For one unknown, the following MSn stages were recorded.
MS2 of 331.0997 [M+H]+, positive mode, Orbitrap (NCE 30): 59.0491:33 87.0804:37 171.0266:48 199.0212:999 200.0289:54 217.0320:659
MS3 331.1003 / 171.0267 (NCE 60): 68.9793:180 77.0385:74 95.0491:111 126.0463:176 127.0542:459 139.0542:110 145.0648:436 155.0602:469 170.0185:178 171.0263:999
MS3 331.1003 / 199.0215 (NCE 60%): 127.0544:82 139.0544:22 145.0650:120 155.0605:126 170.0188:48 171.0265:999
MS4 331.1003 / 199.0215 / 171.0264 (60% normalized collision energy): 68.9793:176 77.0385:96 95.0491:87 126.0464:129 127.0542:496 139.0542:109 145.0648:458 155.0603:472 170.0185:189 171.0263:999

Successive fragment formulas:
C18H19O4S+, minus C7H12O4 gives C11H7S+
C18H19O4S+, minus C6H12O3 gives C12H7OS+, minus CO gives C11H7S+
Formula	C18H18O4S
Smiles	CCOC(=O)C(C)(C)Oc1cccc2c3ccccc3[s+]([O-])c12
